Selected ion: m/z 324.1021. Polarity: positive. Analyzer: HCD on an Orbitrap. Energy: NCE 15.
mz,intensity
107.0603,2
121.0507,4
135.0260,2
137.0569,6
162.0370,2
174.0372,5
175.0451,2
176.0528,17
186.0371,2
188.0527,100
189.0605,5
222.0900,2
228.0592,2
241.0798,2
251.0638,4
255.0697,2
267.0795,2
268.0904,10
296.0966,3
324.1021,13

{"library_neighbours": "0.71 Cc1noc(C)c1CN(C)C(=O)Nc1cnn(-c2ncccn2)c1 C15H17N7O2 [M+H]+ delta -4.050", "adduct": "[M+H]+", "neutral_mass": "323.0953", "formula": "C15H13N7S", "fragments": "189.0605 C11H11NS+, 188.0527 C11H10NS+, 176.0528 C10H10NS+, 174.0372 C10H8NS+, 137.0569 C4H5N6+", "rdbe": "13", "groups": "benzene ring; thiazole", "smiles": "c1ccc(-c2csc(CCNc3ccc4nnnn4n3)n2)cc1"}
